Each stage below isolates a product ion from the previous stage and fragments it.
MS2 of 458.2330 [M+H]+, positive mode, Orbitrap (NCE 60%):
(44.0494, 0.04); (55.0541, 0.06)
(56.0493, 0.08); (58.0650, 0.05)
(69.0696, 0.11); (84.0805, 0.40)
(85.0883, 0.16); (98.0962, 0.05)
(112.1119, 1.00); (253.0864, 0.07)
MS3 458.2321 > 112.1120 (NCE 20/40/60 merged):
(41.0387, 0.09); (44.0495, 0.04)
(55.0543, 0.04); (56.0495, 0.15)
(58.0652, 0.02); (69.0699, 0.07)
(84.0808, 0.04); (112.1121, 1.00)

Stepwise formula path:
C29H32NO4+ -(C22H18O4)-> C7H14N+
1. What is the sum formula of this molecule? C29H31NO4
2. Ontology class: Phenylpropanoids and polyketides > Flavonoids > Hydroxyflavonoids
3. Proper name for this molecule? rac-Acolbifene
4. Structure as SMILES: CC1=C(c2ccc(O)cc2)C(c2ccc(OCCN3CCCCC3)cc2)Oc2cc(O)ccc21
